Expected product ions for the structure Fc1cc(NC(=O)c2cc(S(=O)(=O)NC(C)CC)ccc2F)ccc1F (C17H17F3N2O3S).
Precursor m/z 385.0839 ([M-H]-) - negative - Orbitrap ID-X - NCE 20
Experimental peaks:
ABUNDANT (>30%): 385.0820 [C17H16F3N2O3S-]	230.0648
LESS ABUNDANT (5-30%): 365.0756
LOW ABUNDANCE (<5%): 128.0315 [C6H4F2N-]	301.1140
